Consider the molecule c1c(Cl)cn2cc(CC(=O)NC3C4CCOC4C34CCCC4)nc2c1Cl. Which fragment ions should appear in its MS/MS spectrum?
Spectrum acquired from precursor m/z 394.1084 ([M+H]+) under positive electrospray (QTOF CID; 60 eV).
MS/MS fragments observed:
STRONG, 30-100%: 79.054 91.054 172.967 198.983 | MEDIUM, 5-30%: 67.054 77.038 81.070 83.049 93.070 105.070
Ion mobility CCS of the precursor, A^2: 196.6
